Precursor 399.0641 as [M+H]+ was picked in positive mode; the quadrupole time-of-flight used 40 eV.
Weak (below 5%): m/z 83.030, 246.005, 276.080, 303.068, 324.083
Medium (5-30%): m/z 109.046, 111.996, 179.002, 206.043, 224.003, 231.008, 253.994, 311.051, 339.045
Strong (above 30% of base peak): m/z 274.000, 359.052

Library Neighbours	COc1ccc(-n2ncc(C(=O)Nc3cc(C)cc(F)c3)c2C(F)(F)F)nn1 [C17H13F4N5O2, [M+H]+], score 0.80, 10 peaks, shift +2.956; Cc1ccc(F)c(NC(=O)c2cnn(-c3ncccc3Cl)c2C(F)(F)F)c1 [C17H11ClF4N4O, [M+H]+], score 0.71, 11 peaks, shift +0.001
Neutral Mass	398.0558
Candidate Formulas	C17H16F2N2O3S2 (-0.5 ppm), C17H11ClF4N4O (+2.7 ppm), C15H15F4O6P (+6.5 ppm), C14H17ClF6O2S (+6.6 ppm), C17H16ClF5OS (+9.5 ppm); 246 CHNOPSFCl formulas within 10 ppm
Formula	C17H11ClF4N4O
Fragments	359.052 C17H10ClF2N4O+; 274.000 C10H4ClF3N3O+; 253.994 C10H3ClF2N3O+
Smiles	Cc1cc(F)cc(NC(=O)c2cnn(-c3ncccc3Cl)c2C(F)(F)F)c1
